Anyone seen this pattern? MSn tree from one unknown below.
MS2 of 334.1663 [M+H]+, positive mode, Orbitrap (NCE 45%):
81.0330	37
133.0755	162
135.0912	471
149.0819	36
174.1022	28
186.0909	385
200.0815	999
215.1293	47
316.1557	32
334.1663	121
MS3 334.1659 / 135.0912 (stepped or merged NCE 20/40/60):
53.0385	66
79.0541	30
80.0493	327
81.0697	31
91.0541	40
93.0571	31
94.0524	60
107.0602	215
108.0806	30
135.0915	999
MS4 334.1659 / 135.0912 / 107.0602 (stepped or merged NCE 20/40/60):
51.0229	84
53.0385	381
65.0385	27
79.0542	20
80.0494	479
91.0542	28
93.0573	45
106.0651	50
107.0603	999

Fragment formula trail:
C19H20N5O+, minus C11H9N3O gives C8H11N2+, minus C2H4 gives C6H7N2+
Best-fit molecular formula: C19H19N5O. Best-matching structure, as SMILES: Cc1cc(NC(=O)c2ncnc3c2CCCC3)n(-c2ccccc2)n1.
